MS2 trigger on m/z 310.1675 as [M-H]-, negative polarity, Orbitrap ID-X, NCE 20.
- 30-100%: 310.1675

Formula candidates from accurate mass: C17H21N5O (+0.5 ppm), C9H25N7O3S (+2.6 ppm), C14H22FN5O2 (-3.1 ppm), C15H26N3O2P (-4.8 ppm); 10 CHNOPSFCl formulas within 5 ppm
Elemental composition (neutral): C17H21N5O
